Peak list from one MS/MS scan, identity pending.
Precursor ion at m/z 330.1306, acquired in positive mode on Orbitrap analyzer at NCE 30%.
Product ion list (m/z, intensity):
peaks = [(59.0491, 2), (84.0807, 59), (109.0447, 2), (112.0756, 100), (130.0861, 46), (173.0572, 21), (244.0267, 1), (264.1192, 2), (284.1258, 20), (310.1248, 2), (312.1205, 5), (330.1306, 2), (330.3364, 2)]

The [M+H]+ assignment implies a neutral mass of 330.1306 - 1.0073 = 329.1233 Da.
26 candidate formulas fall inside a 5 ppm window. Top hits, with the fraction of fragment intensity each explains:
C10H20FN3O8 -0.4 ppm, 91%
C14H15N7O3 -1.0 ppm, 97%
C16H18F3NO3 -1.7 ppm, 100%
C11H24NO8P -1.9 ppm, 97%
C11H24FN3O3S2 -3.0 ppm, 99%
Fragment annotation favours C16H18F3NO3, with a -1.7 ppm error and RDBE of 7.
Fragment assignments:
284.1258 C15H17F3NO+, loss of formic acid (or H2O + CO) (CH2O2)
173.0572 C9H8F3+, loss of C7H11NO3
130.0861 C6H12NO2+, loss of C10H7F3O
112.0756 C6H10NO+, loss of C10H9F3O2
84.0807 C5H10N+, loss of C11H9F3O3; tetrahydropyridinium (piperidine type)
Fragmentation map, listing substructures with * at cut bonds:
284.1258 *C1CCCN(C(=O)CC(c2ccccc2)C(F)(F)F)C1
173.0572 *CC(c1ccccc1)C(F)(F)F
130.0861 *N1CCCC(C(=O)O)C1
84.0807 *C1CCCN(*)C1
All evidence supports C16H18F3NO3 with the connectivity O=C(O)C1CCCN(C(=O)CC(c2ccccc2)C(F)(F)F)C1.
